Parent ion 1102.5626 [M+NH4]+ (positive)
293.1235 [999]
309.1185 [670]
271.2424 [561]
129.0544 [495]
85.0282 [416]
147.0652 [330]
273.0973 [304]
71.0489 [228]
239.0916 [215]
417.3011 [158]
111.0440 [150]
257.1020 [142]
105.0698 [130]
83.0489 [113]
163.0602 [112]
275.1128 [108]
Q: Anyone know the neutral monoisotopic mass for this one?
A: 1084.5302
Q: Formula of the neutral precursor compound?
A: C50H84O25
Q: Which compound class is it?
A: Prenol lipids / Terpene glycosides
Q: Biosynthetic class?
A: Terpenoids / Sesquiterpenoids
Q: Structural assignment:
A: O(C1OC(CO)C(O)C(O)C1O)C1C(OC(C)(C=C)CCC=C(C)CCC=C(C)CCC=C(C)COC2OC(C)C(O)C(OC3OC(COC4OC(C)C(O)C(O)C4O)C(O)C(O)C3O)C2O)OC(CO)C(O)C1O
Q: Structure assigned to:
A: Capsianoside ii
Q: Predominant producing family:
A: Solanaceae
Q: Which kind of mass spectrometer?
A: Orbitrap ID-X
Q: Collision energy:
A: merged NCE 15/20/60
